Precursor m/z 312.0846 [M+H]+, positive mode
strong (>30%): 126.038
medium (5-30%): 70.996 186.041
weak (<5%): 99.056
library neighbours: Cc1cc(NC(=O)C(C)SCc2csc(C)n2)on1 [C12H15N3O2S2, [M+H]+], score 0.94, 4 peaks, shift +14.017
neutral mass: 311.0762
formula: C13H17N3O2S2
fragments: 186.041 C8H12NS2+, 126.038 C6H8NS+, 70.996 C3H3S+
smiles: CCc1nc(CSC(C)C(=O)Nc2cc(C)no2)cs1
instrument: Bruker timsTOF Pro 2
collision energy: 40 eV
ccs: 167.2
